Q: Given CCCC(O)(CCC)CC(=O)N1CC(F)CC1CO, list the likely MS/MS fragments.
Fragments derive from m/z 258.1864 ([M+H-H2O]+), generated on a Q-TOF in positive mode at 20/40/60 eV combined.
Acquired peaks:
69.0709; 9%
80.0505; 3%
82.0297; 7%
82.0663; 13%
83.0496; 3%
97.1019; 6%
98.0609; 2%
100.0759; 3%
102.0719; 46%
111.1175; 5%
118.0670; 4%
120.0826; 100%
139.1128; 7%
146.0618; 12%
258.1872; 39%
